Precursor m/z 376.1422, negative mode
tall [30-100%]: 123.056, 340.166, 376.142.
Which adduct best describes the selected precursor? [M+Cl]-
Monoisotopic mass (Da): 341.1739
Formula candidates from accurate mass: C12H20FN9O2 (+1.2 ppm), C9H21F2N9O3 (-2.2 ppm), C19H23N3O3 (-3.3 ppm); 20 CHNOPSFCl formulas within 5 ppm
What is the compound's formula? C19H23N3O3
Which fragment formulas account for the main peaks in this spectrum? 340.166 C19H22N3O3-; 123.056 C6H7N2O-
Structural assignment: O1CCC(CC(NC(=O)Nc2ccc(OC)nc2)c2ccccc2)C1
Instrument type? Orbitrap ID-X
Which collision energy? NCE 20%
